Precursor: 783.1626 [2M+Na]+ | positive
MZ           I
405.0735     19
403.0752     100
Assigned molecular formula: C17H20N2O4S2. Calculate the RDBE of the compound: 9. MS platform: Bruker timsTOF Pro 2. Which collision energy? 40 eV. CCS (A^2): 274.1.
